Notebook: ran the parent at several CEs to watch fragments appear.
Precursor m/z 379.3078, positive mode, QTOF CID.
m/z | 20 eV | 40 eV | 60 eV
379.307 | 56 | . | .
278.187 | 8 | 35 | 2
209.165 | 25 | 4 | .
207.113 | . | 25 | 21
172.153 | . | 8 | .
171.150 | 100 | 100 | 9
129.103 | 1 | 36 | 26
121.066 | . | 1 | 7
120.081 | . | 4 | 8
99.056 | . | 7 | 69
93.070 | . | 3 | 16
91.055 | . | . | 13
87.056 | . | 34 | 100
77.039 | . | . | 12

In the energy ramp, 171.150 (C9H19N2O+) starts as the base peak and 87.056 (C3H7N2O+) ends as it.
ADDUCT	[M+H]+
FRAGMENTS	278.187 C15H24N3O2+, 209.165 C12H21N2O+, 207.113 C11H15N2O2+, 171.150 C9H19N2O+, 129.103 C6H13N2O+, 99.056 C4H7N2O+, 93.070 C7H9+, 91.055 C7H7+
FORMULA	C21H38N4O2
SMILES	C1CN(C(=O)NCCN(C(C)C)C(C)C)CCC12CC2C(=O)N(C)C1CC1
